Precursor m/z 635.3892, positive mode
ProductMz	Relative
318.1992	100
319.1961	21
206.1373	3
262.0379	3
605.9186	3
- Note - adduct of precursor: [2M+H]+
- Neutral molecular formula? C18H24FN3O
- Instrument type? Bruker timsTOF Pro 2
- Energy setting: 40 eV
- Collision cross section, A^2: 243.7
